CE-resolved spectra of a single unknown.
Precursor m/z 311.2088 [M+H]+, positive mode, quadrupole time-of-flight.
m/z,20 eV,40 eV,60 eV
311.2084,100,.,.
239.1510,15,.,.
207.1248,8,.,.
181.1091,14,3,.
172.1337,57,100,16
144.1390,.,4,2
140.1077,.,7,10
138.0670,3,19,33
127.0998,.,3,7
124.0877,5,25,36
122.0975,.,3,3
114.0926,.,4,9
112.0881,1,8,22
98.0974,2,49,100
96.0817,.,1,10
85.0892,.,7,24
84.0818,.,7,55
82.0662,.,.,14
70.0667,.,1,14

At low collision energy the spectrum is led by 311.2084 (C15H27N4O3+); at high energy, 98.0974 (C6H12N+) takes over.
Which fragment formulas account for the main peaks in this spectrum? 239.1510 C11H19N4O2+, 181.1091 C8H13N4O+, 172.1337 C9H18NO2+, 140.1077 C8H14NO+, 138.0670 C6H8N3O+, 124.0877 C6H10N3+, 112.0881 C5H10N3+, 98.0974 C6H12N+
Top-ranked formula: C15H26N4O3
2D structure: COCC1CN(CC(=O)Nc2cc(C)nn2C)CC(C)(C)O1
